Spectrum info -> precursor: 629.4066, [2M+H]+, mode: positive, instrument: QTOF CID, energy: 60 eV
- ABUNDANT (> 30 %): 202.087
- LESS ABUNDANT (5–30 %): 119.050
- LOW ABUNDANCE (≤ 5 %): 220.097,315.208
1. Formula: C19H26N2O2
2. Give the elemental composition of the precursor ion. C38H53N4O4+
3. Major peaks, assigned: 202.087 C12H12NO2+; 119.050 C8H7O+
4. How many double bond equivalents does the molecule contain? 8
5. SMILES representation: CCCC1(CNC(=O)c2cccc(CN3CCCC3=O)c2)CC1
